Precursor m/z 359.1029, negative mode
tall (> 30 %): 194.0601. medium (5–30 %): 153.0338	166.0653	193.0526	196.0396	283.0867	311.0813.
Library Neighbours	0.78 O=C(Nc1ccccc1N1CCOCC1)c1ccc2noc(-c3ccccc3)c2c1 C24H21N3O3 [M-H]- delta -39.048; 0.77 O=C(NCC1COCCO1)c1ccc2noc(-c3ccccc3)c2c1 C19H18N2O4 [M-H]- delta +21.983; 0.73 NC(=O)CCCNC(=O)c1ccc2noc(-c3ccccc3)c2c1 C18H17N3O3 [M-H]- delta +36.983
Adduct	[M+HCOO]-
Formula	C20H14N2O2
Fragments	194.0601 C13H8NO-; 166.0653 C12H8N-
Smiles	O=C(Nc1ccccc1)c1ccc2noc(-c3ccccc3)c2c1
Name	N,3-diphenyl-2,1-benzoxazole-5-carboxamide
Instrument	Orbitrap ID-X
Collision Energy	60% (normalized)
